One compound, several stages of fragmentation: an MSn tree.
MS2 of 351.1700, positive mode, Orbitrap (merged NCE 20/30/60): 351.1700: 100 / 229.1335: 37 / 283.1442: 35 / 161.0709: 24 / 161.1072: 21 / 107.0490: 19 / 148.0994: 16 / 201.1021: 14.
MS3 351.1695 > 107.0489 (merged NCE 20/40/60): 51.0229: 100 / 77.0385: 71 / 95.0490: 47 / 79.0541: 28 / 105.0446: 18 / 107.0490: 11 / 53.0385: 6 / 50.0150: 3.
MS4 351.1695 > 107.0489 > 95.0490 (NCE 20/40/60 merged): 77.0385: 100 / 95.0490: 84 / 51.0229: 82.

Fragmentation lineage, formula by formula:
C21H23N2O3+ -(C14H16N2O2)-> C7H7O+ -(C)-> C6H7O+
adduct	[M+H]+
formula	C21H22N2O3
smiles	O=C(COc1ccccc1)Nc1ccc2c(c1)N(C(=O)C1CC1)CCC2
